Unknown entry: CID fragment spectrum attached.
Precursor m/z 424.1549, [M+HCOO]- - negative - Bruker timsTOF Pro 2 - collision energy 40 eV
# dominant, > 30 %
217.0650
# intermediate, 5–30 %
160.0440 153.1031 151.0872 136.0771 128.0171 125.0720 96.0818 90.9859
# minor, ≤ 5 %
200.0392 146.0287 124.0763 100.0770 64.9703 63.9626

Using [M+HCOO]-, the arithmetic 424.1549 - 44.9982 gives 379.1567 Da for M.
Considering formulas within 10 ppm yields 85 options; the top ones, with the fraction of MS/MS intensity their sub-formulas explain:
C18H25N3O4S +0.3 ppm, 100%
C11H25N9O2S2 -1.5 ppm, 100%
C19H21N7S -3.2 ppm, 100%
Fragment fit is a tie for C18H25N3O4S and C19H21N7S. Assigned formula C18H25N3O4S (+0.3 ppm, RDBE 8).
Explained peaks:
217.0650 C8H13N2O3S-, loss of C11H13NO3
160.0440 C6H10NO2S-, loss of C13H16N2O4
153.1031 C8H13N2O-, loss of C11H13NO5S
151.0872 C8H11N2O-, loss of C11H15NO5S
136.0771 C8H10NO-, loss of C11H16N2O5S
128.0171 C5H6NOS-, loss of C14H20N2O5
125.0720 C6H9N2O-, loss of C13H17NO5S
96.0818 C6H10N-, loss of C13H16N2O6S
90.9859 C2H3O2S-, loss of C17H23N3O4
Observed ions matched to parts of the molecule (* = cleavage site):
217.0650 *N1CC2(C1)C(C(=O)NC)CCS2(=O)=O
160.0440 *C1CCS(=O)(=O)C12CN(*)C2
90.9859 *CCS(*)(=O)=O
The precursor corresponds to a C18H25N3O4S species with structure CNC(=O)C1CCS(=O)(=O)C12CN(C(=O)NCCc1cccc(C)c1)C2.
